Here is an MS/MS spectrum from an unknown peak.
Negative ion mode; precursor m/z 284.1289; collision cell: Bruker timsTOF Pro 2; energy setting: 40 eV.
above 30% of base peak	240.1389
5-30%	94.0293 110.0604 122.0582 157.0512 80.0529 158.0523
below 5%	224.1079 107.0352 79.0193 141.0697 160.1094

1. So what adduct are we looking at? [M-H]-
2. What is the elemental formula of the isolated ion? C17H18NO3-
3. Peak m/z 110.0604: C6H8NO-
4. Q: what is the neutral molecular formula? C17H19NO3
5. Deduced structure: CN(Cc1cc(C(=O)O)co1)CC1(c2ccccc2)CC1
6. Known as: 5-({methyl[(1-phenylcyclopropyl)methyl]amino}methyl)furan-3-carboxylic acid
